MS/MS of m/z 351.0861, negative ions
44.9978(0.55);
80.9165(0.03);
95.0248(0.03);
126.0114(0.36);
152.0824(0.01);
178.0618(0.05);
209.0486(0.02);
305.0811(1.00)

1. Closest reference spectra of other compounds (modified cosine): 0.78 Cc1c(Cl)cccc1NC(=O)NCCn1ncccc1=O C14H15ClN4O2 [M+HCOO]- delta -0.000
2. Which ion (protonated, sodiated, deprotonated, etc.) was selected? [M+HCOO]-
3. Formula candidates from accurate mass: C14H15ClN4O2 (-1.5 ppm), C9H15ClF4N4O (+2.8 ppm), C8H15F4N4O2P (+3.3 ppm), C11H21ClF2O3S (+3.6 ppm), C10H21F2O4PS (+4.2 ppm); 33 CHNOPSFCl formulas within 5 ppm
4. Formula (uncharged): C14H15ClN4O2
5. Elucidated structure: c1cc(Cl)ccc1NC(=O)NCCCn1ncccc1=O
6. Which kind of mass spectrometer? Orbitrap ID-X
7. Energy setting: NCE 15%
